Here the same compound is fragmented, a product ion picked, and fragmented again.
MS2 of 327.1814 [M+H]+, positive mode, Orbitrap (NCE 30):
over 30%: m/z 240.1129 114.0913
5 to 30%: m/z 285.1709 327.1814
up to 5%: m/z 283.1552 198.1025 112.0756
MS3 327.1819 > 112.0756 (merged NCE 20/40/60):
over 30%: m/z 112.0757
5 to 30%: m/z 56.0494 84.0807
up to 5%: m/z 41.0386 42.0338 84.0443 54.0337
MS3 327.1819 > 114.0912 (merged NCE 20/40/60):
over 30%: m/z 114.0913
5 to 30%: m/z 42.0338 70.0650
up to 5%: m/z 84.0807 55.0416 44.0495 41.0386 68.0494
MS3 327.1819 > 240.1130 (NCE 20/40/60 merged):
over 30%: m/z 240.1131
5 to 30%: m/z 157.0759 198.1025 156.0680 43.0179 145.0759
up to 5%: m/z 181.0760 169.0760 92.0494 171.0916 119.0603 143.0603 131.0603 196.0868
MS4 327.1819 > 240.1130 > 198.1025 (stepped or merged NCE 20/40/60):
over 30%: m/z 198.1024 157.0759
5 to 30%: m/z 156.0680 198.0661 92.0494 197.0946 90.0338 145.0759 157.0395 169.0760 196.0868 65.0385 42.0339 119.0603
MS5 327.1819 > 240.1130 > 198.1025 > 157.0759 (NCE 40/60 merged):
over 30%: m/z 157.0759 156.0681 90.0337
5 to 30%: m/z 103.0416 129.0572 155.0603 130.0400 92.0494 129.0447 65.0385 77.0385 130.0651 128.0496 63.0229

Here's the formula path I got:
C18H23N4O2+ -(C12H13N3O)-> C6H10NO+
C18H23N4O2+ -(C12H11N3O)-> C6H12NO+
C18H23N4O2+ -(C4H9NO)-> C14H14N3O+ -(C2H2O)-> C12H12N3+ -(C2H3N)-> C10H9N2+
Formula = C18H22N4O2
Smiles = CC(=O)c1c(C)nn2c3ccccc3n(CCN3CCOCC3)c12
